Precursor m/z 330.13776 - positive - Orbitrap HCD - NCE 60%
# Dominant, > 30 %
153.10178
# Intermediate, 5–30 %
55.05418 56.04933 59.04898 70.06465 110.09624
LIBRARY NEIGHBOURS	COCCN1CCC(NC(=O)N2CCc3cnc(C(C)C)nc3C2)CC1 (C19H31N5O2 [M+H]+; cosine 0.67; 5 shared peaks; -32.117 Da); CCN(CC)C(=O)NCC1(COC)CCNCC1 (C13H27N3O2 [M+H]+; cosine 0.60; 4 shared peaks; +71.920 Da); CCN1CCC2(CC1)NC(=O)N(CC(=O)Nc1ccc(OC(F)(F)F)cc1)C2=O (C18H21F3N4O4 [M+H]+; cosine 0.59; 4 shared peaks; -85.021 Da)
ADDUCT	[M+H]+
NEUTRAL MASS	329.1306
CANDIDATE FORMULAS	C14H21FN3O3P (+0.1 ppm), C15H21ClFN3O2 (-0.5 ppm), C15H23NO5S (+2.4 ppm), C8H21ClFN9S (-2.5 ppm), C17H25Cl2NO (-2.5 ppm); 19 CHNOPSFCl formulas within 5 ppm
FORMULA	C15H21ClFN3O2
FRAGMENTS	153.10178 C8H13N2O+, 110.09624 C7H12N+, 70.06465 C4H8N+, 59.04898 C3H7O+, 56.04933 C3H6N+, 55.05418 C4H7+
SMILES	COCCN1CCC(CNC(=O)Nc2ccc(F)c(Cl)c2)C1
